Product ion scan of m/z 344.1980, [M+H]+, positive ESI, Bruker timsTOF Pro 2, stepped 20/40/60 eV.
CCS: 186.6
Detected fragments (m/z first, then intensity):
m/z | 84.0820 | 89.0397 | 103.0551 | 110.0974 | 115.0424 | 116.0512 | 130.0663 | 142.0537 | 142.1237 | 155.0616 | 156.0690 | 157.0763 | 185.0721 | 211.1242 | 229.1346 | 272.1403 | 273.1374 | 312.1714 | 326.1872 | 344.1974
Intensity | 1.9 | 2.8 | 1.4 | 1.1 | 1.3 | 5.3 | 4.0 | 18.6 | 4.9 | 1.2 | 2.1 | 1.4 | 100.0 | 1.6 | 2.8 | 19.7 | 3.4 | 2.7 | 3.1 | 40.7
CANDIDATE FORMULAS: C9H26FN9O2S (-2.0 ppm), C19H25N3O3 (+3.3 ppm), C17H22FN7 (-3.9 ppm), C14H23F2N7O (-7.3 ppm), C12H22FN9O2 (+7.8 ppm); 39 CHNOPSFCl formulas within 10 ppm
FORMULA: C19H25N3O3
FRAGMENTS: 326.1872 C19H24N3O2+; 272.1403 C15H18N3O2+; 185.0721 C11H9N2O+; 142.1237 C8H16NO+; 142.0537 C9H6N2+
NEUTRAL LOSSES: H2O (water) to 326.1872
SMILES: COCC1CN(C(=O)c2cc(C)n(-c3ccccc3)n2)CC(C)(C)O1
